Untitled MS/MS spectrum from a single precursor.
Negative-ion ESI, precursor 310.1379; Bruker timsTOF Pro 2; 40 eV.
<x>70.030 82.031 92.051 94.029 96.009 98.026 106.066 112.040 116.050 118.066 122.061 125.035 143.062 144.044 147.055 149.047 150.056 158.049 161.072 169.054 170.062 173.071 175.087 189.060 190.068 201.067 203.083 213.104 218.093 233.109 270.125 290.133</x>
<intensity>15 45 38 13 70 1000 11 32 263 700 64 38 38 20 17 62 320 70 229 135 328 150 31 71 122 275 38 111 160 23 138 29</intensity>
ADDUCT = [M-H]-
FORMULA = C15H19F2N3O2
SMILES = CN1C(=O)CC(C(=O)NCCC(C)(F)F)C1c1cccnc1
